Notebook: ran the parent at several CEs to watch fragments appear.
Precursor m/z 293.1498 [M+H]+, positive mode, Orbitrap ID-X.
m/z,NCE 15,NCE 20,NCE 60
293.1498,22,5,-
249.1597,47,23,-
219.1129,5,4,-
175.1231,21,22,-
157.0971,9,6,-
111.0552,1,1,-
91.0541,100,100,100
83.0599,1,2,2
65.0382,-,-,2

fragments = 249.1597 C14H21N2O2+; 175.1231 C11H15N2+; 91.0541 C7H7+
formula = C15H20N2O4
smiles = CCOC(=O)C1CNCCN1C(=O)OCc1ccccc1
